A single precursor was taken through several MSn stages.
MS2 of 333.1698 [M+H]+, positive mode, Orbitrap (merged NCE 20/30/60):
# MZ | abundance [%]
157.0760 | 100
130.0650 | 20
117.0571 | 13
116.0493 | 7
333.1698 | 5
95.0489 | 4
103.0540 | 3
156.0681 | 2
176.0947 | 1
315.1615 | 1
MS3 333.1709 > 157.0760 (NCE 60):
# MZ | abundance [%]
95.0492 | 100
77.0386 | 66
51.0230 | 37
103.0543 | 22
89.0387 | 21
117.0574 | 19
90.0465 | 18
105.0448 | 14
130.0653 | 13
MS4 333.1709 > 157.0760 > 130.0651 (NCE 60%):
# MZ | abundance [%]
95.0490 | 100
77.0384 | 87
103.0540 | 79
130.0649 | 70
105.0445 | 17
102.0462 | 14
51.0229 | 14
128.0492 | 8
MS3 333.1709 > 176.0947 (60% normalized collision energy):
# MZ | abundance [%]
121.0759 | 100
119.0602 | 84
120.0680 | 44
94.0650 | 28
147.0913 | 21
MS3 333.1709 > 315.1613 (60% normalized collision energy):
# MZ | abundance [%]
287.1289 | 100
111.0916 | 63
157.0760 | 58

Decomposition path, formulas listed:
C20H21N4O+ -(C10H12N2O)-> C10H9N2+ -(CHN)-> C9H8N+
C20H21N4O+ -(C10H9N2)-> C10H12N2O+
C20H21N4O+ -(H2O)-> C20H19N4+
Molecular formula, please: C20H20N4O. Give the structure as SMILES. C1CCC(=O)Nc2ccc(NCc3ccn(-c4ccccc4)n3)cc21.
